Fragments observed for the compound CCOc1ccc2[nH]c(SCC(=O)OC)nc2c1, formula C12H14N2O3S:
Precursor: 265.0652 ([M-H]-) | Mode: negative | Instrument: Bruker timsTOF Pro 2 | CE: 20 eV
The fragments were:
strong (>30%): 233.0389 [C11H9N2O2S-] 204.0004 [C9H4N2O2S-]
medium (5-30%): 205.0455 [C10H9N2OS-] 176.0050 [C8H4N2OS-] 162.9969 [C7H3N2OS-]
weak (<5%): 265.0652 [C12H13N2O3S-]
